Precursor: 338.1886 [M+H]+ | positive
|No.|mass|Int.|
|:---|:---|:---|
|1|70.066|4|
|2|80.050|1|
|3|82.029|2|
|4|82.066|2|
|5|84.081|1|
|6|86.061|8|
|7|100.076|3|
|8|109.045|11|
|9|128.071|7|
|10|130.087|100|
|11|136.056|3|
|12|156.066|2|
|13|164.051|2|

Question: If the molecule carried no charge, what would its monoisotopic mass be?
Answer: 337.1802
Question: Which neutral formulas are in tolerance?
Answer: C17H24FN3O3 (+3.4 ppm), C15H32NO3PS (-8.1 ppm), C15H24ClN7 (+9.3 ppm); 31 CHNOPSFCl formulas within 10 ppm
Question: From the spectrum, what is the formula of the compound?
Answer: C17H24FN3O3
Question: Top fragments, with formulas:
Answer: 130.087 C6H12NO2+, 128.071 C6H10NO2+, 109.045 C7H6F+, 86.061 C4H8NO+, 70.066 C4H8N+
Question: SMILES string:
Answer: CN(C)Cc1ccc(CNC(=O)N2CC3COCC(C2)O3)cc1F
Question: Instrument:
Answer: Bruker timsTOF Pro 2
Question: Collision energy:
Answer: 60 eV
Question: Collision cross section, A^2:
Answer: 179.9
